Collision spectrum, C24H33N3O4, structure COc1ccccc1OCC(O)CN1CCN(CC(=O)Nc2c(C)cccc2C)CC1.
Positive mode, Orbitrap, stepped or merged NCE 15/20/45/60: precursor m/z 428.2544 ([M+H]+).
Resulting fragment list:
++ [5-30%] | 56.0494 [C3H6N+] 58.0650 [C3H8N+] 71.0728 [C4H9N+] 99.0916 [C5H11N2+] 100.0756 [C5H10NO+] 101.1072 [C5H13N2+] 111.0916 [C6H11N2+] 114.1150 [C6H14N2+] 122.0361 [C7H6O2+] 155.1179 [C8H15N2O+] 279.1709 [C15H23N2O3+]
+++ [30-100%] | 70.0650 [C4H8N+] 97.0759 [C5H9N2+] 98.0837 [C5H10N2+] 113.1072 [C6H13N2+] 428.2550 [C24H34N3O4+]
